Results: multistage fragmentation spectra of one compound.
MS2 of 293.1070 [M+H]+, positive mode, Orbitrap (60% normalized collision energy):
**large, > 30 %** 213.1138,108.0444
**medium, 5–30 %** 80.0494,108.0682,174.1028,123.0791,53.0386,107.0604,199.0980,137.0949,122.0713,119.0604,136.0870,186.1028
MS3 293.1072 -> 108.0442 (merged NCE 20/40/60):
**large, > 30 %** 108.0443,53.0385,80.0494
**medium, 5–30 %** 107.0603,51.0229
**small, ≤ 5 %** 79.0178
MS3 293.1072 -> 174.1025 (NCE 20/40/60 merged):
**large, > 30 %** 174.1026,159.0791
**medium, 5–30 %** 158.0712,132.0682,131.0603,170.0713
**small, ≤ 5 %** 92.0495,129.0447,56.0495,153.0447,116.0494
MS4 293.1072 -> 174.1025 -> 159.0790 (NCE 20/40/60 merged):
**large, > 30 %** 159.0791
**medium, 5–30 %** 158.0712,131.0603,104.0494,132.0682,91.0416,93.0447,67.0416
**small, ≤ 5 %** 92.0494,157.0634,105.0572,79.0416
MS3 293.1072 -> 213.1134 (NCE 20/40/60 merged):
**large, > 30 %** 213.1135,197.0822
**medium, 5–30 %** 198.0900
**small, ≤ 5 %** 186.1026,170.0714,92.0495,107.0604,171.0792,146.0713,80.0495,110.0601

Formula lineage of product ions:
C13H17N4O2S+ -(CH4O2S)-> C12H13N4+
{"formula": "C13H16N4O2S", "smiles": "c1nc(CC)cc(NCc2ccc(S(C)(=O)=O)nc2)n1"}
